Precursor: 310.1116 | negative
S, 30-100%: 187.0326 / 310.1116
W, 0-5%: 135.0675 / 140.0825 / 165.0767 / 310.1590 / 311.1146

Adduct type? [M-H]-. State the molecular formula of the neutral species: C13H15F2N5O2. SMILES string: c1c(C(=O)NCc2nnc(C(C)C)[nH]2)ccnc1OC(F)F. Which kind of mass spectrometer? Bruker timsTOF Pro 2. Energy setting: stepped 20/40/60 eV. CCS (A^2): 195.1.
